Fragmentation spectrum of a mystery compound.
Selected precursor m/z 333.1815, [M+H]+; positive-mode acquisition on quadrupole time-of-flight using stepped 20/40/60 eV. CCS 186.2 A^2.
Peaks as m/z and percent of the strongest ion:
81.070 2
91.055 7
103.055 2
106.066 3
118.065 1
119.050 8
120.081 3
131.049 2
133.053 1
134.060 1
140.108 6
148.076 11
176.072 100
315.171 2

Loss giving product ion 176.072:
C8H15NO2
Informative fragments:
91.055 = benzyl/tropylium
Which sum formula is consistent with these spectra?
C18H24N2O4
Substructures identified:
amide; lactam; alcohol; benzene ring
Connectivity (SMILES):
CC(NC(=O)CC1(O)CCCCC1)c1ccc2c(c1)NC(=O)CO2
Compound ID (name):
2-(1-hydroxycyclohexyl)-N-[1-(3-oxo-3,4-dihydro-2H-1,4-benzoxazin-6-yl)ethyl]acetamide
